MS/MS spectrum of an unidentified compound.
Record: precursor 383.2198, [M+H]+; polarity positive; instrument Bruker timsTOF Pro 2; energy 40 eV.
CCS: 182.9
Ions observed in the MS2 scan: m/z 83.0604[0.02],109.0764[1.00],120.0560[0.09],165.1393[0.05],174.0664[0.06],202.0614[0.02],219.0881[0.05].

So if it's [M+H]+, the molecule itself is 383.2198 - 1.0073 = 382.2125 Da.
Mass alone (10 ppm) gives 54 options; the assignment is C20H26N6O2, error +2.1 ppm, RDBE 11.
Observed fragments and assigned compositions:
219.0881 C10H11N4O2+, loss of C10H16N2
174.0664 C9H8N3O+, loss of C11H19N3O
165.1393 C10H17N2+, loss of C10H10N4O2
120.0560 C6H6N3+, loss of C14H21N3O2
109.0764 C6H9N2+, loss of C14H18N4O2
Each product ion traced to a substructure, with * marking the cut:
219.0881 *NC(=O)CCc1nc(-c2ccccn2)no1
174.0664 *CCc1nc(-c2ccccn2)no1
165.1393 *C(C)c1cn(C(C)(C)C)nc1C
120.0560 *NC(C)c1cn(*)nc1C
On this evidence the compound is N-[1-(1-tert-butyl-3-methyl-1H-pyrazol-4-yl)ethyl]-3-[3-(pyridin-2-yl)-1,2,4-oxadiazol-5-yl]propanamide (C20H26N6O2), SMILES Cc1nn(C(C)(C)C)cc1C(C)NC(=O)CCc1nc(-c2ccccn2)no1.
Some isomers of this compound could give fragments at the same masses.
